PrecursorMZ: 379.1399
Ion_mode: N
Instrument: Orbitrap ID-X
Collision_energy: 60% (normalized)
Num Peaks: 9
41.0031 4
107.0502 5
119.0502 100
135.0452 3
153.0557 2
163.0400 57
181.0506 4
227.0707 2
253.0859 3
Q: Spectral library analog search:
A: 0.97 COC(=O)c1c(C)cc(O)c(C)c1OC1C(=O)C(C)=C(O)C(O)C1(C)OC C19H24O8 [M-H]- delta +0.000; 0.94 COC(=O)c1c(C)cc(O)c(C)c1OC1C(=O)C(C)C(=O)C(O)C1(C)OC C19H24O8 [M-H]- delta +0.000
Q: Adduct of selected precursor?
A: [M-H]-
Q: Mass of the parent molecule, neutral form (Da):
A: 380.1471
Q: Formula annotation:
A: C19H24O8
Q: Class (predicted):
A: Benzene and substituted derivatives / Benzoic acids and derivatives
Q: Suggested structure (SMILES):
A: COC(=O)c1c(C)cc(OC2=C(C)C(=O)C(O)C(C)(OC)C2O)c(C)c1O
Q: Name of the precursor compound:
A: methyl 4-(4,6-dihydroxy-5-methoxy-2,5-dimethyl-3-oxocyclohexen-1-yl)oxy-2-hydroxy-3,6-dimethylbenzoate
